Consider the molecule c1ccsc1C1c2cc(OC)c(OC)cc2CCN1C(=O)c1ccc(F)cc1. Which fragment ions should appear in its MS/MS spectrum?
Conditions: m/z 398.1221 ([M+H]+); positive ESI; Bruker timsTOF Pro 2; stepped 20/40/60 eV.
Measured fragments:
123.024:100[C7H4FO+] 314.119:61[C18H17FNO3+] 95.029:26[C6H4F+] 75.023:2[C6H3+]
Collision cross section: 193.0
